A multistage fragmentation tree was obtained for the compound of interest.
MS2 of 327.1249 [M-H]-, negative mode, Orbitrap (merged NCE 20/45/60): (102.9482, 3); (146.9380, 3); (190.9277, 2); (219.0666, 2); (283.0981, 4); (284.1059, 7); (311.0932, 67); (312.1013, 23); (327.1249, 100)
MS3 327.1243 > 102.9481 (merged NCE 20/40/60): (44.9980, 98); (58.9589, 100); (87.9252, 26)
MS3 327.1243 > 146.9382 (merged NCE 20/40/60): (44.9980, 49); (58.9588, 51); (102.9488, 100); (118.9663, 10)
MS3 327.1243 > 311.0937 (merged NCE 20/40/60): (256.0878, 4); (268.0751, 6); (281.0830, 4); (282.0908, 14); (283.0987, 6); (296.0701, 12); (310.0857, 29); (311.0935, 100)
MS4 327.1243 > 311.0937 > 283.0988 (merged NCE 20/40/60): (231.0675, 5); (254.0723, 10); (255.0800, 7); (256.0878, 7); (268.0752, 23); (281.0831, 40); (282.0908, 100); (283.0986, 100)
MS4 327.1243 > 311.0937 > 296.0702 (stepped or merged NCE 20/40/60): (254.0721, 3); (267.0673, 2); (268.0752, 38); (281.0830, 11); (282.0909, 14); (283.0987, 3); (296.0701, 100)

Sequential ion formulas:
C20H15N4O- -(CH4)-> C19H11N4O- -(CO)-> C18H11N4-
C20H15N4O- -(CH4)-> C19H11N4O- -(CH3)-> C18H8N4O-
FORMULA: C20H16N4O
SMILES: COc1cccc(Nc2cc(C)c(C#N)c3nc4ccccc4n23)c1
